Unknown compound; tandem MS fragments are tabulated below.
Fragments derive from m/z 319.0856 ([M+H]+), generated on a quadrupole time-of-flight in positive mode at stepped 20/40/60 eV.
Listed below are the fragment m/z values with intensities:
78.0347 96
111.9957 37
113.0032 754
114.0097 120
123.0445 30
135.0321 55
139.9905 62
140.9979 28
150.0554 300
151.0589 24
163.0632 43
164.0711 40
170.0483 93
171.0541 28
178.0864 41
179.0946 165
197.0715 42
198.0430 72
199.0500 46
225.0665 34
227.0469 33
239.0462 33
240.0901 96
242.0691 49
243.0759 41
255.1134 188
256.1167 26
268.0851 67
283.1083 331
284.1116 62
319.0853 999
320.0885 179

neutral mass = 318.0771
precursor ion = C16H16ClN2O3+
fragments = 283.1083 C16H15N2O3+; 255.1134 C15H15N2O2+; 150.0554 C8H8NO2+
formula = C16H15ClN2O3
rdbe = 10
smiles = COc1ccc2c(c1)N(C(=O)c1ccncc1Cl)CC(C)O2
